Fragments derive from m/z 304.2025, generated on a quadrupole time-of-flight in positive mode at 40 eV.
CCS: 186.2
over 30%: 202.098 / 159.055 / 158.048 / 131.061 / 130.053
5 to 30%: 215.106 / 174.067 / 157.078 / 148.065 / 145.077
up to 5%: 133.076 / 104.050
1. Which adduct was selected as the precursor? [M+H]+
2. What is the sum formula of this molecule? C17H25N3O2
3. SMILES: CCC(CC)CN(CC)C(=O)c1ccc2[nH]c(CO)nc2c1
4. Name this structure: N-ethyl-N-(2-ethylbutyl)-2-(hydroxymethyl)-1H-1,3-benzodiazole-5-carboxamide
